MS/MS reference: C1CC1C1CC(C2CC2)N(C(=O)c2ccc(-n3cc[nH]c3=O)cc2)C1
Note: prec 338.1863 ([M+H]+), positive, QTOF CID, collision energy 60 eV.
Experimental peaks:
77.0389/18 C6H5+; 78.0341/3 C5H4N+; 79.0545/4 C6H7+; 89.0388/26 C7H5+; 90.0345/3 C6H4N+; 91.0545/5 C7H7+; 104.0498/39 C7H6N+; 105.0330/3 C7H5O+; 116.0499/82 C8H6N+; 117.0576/61 C8H7N+; 130.0533/3 C8H6N2+; 131.0608/89 C8H7N2+; 132.0448/22 C8H6NO+; 158.0484/7 C9H6N2O+; 158.0709/2 C9H8N3+; 159.0561/100 C9H7N2O+; 160.0396/5; 187.0510/82 C10H7N2O2+
Collision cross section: 187.9
